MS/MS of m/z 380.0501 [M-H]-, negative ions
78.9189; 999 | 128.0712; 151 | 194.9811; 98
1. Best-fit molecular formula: C17H20BrNO4
2. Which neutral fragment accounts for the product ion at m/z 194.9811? C8H11NO4
3. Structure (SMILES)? COC(C(=O)N1CC(C(=O)O)C(c2ccc(Br)cc2)C1)C1CC1
4. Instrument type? Bruker timsTOF Pro 2
5. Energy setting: 40 eV
6. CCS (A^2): 197.0
